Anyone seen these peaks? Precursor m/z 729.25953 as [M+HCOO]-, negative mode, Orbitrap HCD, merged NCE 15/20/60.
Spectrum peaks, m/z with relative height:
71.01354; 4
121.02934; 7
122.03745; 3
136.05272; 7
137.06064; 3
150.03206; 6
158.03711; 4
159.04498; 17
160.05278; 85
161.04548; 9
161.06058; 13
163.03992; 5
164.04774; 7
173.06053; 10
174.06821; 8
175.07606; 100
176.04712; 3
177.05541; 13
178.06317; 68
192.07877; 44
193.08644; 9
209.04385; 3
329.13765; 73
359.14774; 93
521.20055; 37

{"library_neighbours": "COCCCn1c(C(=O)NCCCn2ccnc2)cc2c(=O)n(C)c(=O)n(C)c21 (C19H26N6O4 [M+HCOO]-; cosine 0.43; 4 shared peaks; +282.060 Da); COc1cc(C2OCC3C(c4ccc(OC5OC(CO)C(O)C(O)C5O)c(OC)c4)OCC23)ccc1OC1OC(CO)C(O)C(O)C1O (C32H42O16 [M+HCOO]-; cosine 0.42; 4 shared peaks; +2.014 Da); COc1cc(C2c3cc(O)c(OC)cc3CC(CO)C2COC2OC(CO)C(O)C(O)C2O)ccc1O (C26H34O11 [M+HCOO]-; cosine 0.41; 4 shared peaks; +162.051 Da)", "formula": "C32H44O16", "class": "Lignans, neolignans and related compounds / Lignan glycosides", "np_class": "Shikimates and Phenylpropanoids; Lignans; Furanoid lignans", "groups": "alcohol; methoxy; glycoside; benzene ring", "name": "Clemastanin B", "smiles": "COc1cc(CC2COC(c3ccc(OC4OC(CO)C(O)C(O)C4O)c(OC)c3)C2CO)ccc1OC1OC(CO)C(O)C(O)C1O", "reported_from": "Sedum sarmentosum"}
